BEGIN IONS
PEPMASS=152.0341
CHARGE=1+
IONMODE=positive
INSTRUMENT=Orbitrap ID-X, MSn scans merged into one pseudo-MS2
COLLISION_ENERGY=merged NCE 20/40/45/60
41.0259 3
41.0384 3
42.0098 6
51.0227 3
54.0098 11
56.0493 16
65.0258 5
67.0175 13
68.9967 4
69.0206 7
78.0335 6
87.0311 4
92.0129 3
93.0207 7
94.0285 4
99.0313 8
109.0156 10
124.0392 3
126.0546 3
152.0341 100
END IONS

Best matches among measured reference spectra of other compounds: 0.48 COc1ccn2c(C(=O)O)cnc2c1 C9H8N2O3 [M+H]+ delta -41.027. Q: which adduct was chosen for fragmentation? [M+H-H2O]+. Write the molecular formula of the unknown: C7H7NO4. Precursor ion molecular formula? C7H6NO3+. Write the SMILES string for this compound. COc1cc[nH]c(=O)c1C(=O)O.
